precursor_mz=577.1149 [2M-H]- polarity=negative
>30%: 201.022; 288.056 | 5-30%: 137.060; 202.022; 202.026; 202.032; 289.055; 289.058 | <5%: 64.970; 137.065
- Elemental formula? C11H15NO6S
- SMILES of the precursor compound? COc1cc(OC)cc(S(=O)(=O)N(C)CC(=O)O)c1
- Instrument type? Bruker timsTOF Pro 2
- Energy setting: 40 eV
- Collision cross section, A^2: 224.2
